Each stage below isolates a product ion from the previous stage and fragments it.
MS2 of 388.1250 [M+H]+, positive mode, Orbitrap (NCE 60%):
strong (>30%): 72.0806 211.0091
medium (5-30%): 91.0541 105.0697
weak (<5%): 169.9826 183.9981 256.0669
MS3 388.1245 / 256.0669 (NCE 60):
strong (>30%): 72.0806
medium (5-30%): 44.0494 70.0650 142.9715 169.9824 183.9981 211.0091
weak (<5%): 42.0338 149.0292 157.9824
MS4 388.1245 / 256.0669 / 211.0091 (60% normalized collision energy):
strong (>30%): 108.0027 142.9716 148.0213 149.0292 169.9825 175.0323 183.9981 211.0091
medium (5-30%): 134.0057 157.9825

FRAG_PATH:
C20H23ClN3OS+, minus C9H8O gives C11H15ClN3S+, minus C2H7N gives C9H8ClN2S+
Anyone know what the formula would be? C20H22ClN3OS. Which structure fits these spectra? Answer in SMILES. CN(C)CCN(C(=O)CCc1ccccc1)c1nc2c(Cl)cccc2s1.
